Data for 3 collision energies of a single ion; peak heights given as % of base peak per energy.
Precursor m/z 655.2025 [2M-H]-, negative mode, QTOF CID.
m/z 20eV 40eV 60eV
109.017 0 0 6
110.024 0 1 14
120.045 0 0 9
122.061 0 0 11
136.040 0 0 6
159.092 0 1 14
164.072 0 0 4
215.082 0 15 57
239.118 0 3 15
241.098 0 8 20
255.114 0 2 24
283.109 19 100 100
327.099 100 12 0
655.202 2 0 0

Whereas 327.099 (C17H15N2O5-) is the most intense fragment under gentle conditions, 283.109 (C16H15N2O3-) prevails under harsh ones.
Exercise: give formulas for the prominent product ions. 327.099 C17H15N2O5-, 283.109 C16H15N2O3-, 255.114 C15H15N2O2-, 241.098 C14H13N2O2-, 239.118 C15H15N2O-, 215.082 C12H11N2O2-, 159.092 C10H11N2-, 122.061 C7H8NO-
Assigned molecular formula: C17H16N2O5
Q: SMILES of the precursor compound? C1(C)CC(NC(=O)c2ccc(C(=O)O)o2)C(=O)N1c1ccccc1
